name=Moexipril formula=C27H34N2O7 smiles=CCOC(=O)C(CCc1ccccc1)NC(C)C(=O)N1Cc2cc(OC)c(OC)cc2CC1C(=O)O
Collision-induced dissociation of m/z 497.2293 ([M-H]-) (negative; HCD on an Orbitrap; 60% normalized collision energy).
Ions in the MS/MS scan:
S, >30%: 161.048 [C9H7NO2-], 176.071 [C10H10NO2-]
M, 5-30%: 91.055 [C7H7-], 95.037 [C5H5NO-], 130.066 [C9H8N-], 174.056 [C10H8NO2-], 236.092 [C12H14NO4-]
